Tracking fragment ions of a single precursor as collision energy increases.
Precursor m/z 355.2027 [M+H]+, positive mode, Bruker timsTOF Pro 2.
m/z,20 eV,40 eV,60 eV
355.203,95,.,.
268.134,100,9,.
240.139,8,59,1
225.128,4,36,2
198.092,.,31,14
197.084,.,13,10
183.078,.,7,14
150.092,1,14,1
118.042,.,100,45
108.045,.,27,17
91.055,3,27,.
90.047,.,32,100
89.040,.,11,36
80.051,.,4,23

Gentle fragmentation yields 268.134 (C17H18NO2+) as the main ion, while stronger fragmentation makes 90.047 (C7H6+) the main ion.
{"formula": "C21H26N2O3", "smiles": "CCCOc1ccccc1NC(=O)c1ccc(CN2CCOCC2)cc1"}
